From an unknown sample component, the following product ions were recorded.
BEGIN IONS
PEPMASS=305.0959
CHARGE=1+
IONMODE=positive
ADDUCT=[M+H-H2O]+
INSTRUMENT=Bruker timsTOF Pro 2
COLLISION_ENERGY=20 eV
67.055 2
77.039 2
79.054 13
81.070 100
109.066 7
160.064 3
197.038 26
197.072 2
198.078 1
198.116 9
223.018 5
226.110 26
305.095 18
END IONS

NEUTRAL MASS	322.0987
FORMULA	C15H18N2O4S
GROUPS	alcohol; benzene ring
SMILES	CS(=O)(=O)c1ccc(-c2noc(CC3(O)CCCC3)n2)cc1
NAME	1-{[3-(4-methanesulfonylphenyl)-1,2,4-oxadiazol-5-yl]methyl}cyclopentan-1-ol
